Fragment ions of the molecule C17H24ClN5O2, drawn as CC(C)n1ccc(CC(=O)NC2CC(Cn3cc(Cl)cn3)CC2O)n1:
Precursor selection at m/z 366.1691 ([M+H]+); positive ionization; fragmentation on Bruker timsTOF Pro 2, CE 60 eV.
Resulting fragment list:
MZ:123.0925; h:0.192; id:C7H11N2+ / MZ:115.0068; h:0.025; id:C4H4ClN2+ / MZ:114.0922; h:0.054; id:C6H12NO+ / MZ:109.0404; h:0.150; id:C5H5N2O+ / MZ:103.0064; h:0.099; id:C3H4ClN2+ / MZ:97.0656; h:0.036; id:C6H9O+ / MZ:96.0814; h:0.164; id:C6H10N+ / MZ:81.0454; h:1.000; id:C4H5N2+ / MZ:79.0550; h:0.311; id:C6H7+ / MZ:77.0394; h:0.273; id:C6H5+
Ion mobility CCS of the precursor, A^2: 190.7
